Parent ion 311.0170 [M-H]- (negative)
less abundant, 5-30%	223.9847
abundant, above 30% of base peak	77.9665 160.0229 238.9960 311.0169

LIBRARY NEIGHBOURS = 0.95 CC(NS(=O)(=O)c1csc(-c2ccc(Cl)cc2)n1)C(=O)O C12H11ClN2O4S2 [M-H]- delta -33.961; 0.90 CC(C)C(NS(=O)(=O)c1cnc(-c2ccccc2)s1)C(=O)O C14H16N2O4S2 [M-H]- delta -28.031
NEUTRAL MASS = 312.0238
FORMULA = C12H12N2O4S2
PRECURSOR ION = C12H11N2O4S2-
FRAGMENTS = 238.9960 C9H7N2O2S2-, 223.9847 C9H6NO2S2-, 160.0229 C9H6NS-, 77.9665 NO2S-
SMILES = CC(NS(=O)(=O)c1csc(-c2ccccc2)n1)C(=O)O
INSTRUMENT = Bruker timsTOF Pro 2
COLLISION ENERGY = stepped 20/40/60 eV
CCS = 168.0
